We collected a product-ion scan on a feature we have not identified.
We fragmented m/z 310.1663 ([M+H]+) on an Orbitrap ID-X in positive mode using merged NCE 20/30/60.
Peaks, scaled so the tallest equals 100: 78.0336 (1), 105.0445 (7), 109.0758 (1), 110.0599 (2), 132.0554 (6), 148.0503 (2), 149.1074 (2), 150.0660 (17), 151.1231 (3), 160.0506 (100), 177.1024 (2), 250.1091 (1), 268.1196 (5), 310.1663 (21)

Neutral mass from [M+H]+: 310.1663 - 1.0073 = 309.1590 Da.
Formula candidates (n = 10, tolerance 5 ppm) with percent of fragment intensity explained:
C17H19N5O +0.2 ppm, 100%
C9H21ClFN9 -0.7 ppm, 87%
C9H23N7O3S +2.3 ppm, 8%
C14H20FN5O2 -3.5 ppm, 96%
Consensus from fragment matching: C17H19N5O (+0.2 ppm error, RDBE 11).
Fragment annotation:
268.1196 C14H14N5O+, loss of propene (C3H6)
160.0506 C8H6N3O+, loss of C9H14N2
151.1231 C9H15N2+, loss of C8H5N3O
132.0554 C7H6N3+, loss of C10H14N2O
105.0445 C6H5N2+, loss of C11H15N3O
Best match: Cc1[nH]nc2ncc(C(=O)N(Cc3ccccn3)C(C)C)cc12 [C17H19N5O]
